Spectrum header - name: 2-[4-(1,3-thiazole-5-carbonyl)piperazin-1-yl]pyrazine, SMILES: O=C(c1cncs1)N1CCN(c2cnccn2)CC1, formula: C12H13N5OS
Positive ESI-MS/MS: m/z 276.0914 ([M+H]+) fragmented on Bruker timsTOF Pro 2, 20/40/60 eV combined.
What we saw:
{81.045, 6} [C4H5N2+]
{82.053, 3} [C4H6N2+]
{83.991, 27} [C3H2NS+]
{95.061, 3} [C5H7N2+]
{111.986, 100} [C4H2NOS+]
{122.072, 4} [C6H8N3+]
{155.028, 5} [C6H7N2OS+]
{163.098, 5} [C8H11N4+]
{181.044, 3} [C8H9N2OS+]
{233.050, 3} [C10H9N4OS+]
{276.092, 68} [C12H14N5OS+]
CCS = 163.7
